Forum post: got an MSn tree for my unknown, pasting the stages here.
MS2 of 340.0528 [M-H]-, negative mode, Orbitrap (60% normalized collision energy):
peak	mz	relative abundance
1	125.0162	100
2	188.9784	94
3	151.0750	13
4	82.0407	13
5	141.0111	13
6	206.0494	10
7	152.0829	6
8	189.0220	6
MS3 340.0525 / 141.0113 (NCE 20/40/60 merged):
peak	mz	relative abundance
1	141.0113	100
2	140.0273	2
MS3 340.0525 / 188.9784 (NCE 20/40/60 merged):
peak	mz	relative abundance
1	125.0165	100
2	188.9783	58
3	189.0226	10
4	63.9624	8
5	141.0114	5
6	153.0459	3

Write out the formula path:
C14H15ClN3O3S-, minus C7H9N3O gives C7H6ClO2S-
Formula	C14H16ClN3O3S
Smiles	Cc1cc(S(=O)(=O)Nc2ccnn2C2CCOC2)ccc1Cl
